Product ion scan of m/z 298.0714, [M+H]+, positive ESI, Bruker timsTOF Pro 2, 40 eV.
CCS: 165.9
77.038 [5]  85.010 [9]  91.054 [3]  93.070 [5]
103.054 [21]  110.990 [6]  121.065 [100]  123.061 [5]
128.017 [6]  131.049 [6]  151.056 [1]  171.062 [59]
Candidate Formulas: C10H17Cl2N3O3 (-1.9 ppm), C14H13F2NO2S (+2.1 ppm), C14H16FNOS2 (-5.4 ppm), C20H11NS (+9.8 ppm); 46 CHNOPSFCl formulas within 10 ppm
Formula: C14H13F2NO2S
Precursor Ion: C14H14F2NO2S+
Diagnostic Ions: 91.054 = benzyl/tropylium, 77.038 = phenyl
Smiles: CC(NC(=O)c1ccsc1)c1ccc(OC(F)F)cc1
